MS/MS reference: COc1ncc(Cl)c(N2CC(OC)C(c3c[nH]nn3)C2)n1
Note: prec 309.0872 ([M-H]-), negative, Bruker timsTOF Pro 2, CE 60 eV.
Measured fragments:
• 94.041 = 23
• 94.043 = 21
• 105.046 = 8
• 107.014 = 100
• 114.024 = 8
• 123.044 = 5
• 132.023 = 8
• 138.067 = 6
• 142.039 = 15
• 142.042 = 12
• 144.054 = 10
• 158.008 = 6
• 158.015 = 9
• 170.034 = 11
• 170.039 = 5
• 197.050 = 5
CCS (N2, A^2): 174.8
